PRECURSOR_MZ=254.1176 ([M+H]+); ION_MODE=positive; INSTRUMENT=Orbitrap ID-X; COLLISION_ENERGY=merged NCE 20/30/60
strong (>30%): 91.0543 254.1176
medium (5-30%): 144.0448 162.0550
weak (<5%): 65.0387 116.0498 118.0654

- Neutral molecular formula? C16H15NO2
- Elucidated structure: O=C(O)c1cccc2c1CN(Cc1ccccc1)C2
